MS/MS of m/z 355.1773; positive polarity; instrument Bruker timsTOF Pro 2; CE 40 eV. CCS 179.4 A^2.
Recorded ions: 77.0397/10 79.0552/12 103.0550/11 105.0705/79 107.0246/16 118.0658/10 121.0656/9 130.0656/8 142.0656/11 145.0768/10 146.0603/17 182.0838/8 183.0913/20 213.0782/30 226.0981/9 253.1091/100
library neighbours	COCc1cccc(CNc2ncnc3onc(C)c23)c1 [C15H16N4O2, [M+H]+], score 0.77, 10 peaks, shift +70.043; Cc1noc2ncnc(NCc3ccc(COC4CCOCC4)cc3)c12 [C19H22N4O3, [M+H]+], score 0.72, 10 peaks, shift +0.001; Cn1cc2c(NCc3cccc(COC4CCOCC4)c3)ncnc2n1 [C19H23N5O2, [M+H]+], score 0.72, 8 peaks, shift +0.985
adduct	[M+H]+
candidate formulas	C19H22N4O3 (+2.4 ppm), C15H28ClFN2O4 (-6.0 ppm), C9H23ClF4N8 (+8.4 ppm); 52 CHNOPSFCl formulas within 10 ppm
formula	C19H22N4O3
fragments	253.1091 C14H13N4O+; 146.0603 C9H8NO+; 142.0656 C10H8N+; 105.0705 C8H9+; 79.0552 C6H7+
diagnostic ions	77.0397 = phenyl
smiles	c1c(CNc2ncnc3onc(C)c23)cccc1COC1CCOCC1
